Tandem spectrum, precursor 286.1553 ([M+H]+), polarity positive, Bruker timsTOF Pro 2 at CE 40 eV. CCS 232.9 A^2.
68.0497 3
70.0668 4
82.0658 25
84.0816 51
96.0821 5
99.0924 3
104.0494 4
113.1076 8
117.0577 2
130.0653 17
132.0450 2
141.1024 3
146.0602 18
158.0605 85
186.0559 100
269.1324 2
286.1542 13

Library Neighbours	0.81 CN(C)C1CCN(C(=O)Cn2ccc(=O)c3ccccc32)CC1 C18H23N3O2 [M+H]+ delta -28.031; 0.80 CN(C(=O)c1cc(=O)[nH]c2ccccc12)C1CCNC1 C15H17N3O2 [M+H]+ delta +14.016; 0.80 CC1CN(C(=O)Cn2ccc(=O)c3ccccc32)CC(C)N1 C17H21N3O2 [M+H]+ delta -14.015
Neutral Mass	285.1477
Formula	C16H19N3O2
Fragments	186.0559 C11H8NO2+, 158.0605 C10H8NO+, 84.0816 C5H10N+
Smiles	NC1CCCN(C(=O)Cn2ccc(=O)c3ccccc32)C1
Name	1-[2-(3-aminopiperidin-1-yl)-2-oxoethyl]-1,4-dihydroquinolin-4-one
